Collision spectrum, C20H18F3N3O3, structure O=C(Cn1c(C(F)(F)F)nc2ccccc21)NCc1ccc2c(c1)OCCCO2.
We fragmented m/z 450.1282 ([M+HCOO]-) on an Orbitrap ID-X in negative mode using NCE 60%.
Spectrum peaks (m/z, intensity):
44.9977 23
68.9951 100 CF3-
185.0322 76
